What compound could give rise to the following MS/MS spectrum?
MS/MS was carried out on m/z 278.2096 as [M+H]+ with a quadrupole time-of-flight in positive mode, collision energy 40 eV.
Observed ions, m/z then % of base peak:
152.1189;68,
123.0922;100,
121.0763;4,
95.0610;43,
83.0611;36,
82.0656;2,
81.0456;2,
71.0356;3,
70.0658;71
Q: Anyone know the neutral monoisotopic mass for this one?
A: 277.2015
Q: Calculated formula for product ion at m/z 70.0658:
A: C4H8N+
Q: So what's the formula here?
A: C13H23N7
Q: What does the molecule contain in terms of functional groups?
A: secondary amine, pyrazole
Q: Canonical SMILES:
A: n1nnn(CCCC)c1CNC(C)Cn1cc(C)cn1
